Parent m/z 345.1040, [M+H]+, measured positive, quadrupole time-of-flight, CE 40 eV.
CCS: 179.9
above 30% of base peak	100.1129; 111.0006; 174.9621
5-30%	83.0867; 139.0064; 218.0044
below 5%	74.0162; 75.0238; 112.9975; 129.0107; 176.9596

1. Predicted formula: C15H21ClN2O3S
2. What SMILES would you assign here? CC(NS(=O)(=O)c1ccc(Cl)cc1)C(=O)NC1(C(C)C)CC1
3. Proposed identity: (2S)-2-(4-chlorobenzenesulfonamido)-N-[1-(propan-2-yl)cyclopropyl]propanamide
